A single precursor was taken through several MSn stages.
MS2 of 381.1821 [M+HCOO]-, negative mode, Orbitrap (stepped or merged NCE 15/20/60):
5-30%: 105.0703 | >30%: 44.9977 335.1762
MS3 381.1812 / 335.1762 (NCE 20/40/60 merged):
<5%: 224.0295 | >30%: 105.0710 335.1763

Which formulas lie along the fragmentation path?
C22H25N2O4-, minus CH2O2 gives C21H23N2O2-
Question: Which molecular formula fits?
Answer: C21H24N2O2
Question: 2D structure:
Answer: Cc1cccc(CC(=O)Nc2ccc(C)c(N3CCCCC3=O)c2)c1
